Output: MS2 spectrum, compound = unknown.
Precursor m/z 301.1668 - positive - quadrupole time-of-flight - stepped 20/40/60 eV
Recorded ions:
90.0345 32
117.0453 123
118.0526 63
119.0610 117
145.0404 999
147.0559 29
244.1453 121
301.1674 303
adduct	[M+H]+
neutral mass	300.1586
formula	C16H20N4O2
smiles	CCC1(CC)CNC(=O)C1NC(=O)c1c[nH]c2ncccc12
